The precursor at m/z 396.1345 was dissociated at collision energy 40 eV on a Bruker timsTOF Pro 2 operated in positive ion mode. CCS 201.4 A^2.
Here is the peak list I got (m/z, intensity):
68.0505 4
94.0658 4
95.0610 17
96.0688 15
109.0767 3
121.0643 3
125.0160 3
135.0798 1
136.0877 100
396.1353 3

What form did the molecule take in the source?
[M+H]+
State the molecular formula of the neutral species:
C19H18ClN7O
Tentative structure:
Cn1nc(C2CC2)nc1Cn1cnc2c(cnn2Cc2ccc(Cl)cc2)c1=O
